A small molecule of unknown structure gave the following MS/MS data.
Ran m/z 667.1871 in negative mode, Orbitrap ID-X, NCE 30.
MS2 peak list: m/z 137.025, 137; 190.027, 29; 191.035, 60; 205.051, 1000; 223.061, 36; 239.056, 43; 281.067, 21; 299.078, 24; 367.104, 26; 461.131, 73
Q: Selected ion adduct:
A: [M-H]-
Q: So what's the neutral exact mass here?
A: 668.1952
Q: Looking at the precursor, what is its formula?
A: C30H35O17-
Q: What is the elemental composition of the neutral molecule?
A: C30H36O17
Q: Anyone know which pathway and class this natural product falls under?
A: Shikimates and Phenylpropanoids > Phenylpropanoids (C6-C3) > Cinnamic acids and derivatives
Q: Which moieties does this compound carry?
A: ester, phenol, alcohol, methoxy, glycoside, benzene ring
Q: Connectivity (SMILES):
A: COc1cc(C=CC(=O)OC2C(O)C(CO)OC2(CO)OC2OC(COC(=O)c3ccc(O)cc3)C(O)C(O)C2O)cc(OC)c1O
Q: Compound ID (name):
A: Tenuifoliside B
